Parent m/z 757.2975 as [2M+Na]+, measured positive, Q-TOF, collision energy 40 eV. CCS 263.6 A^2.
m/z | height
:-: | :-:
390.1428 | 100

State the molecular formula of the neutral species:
C20H21N3O4
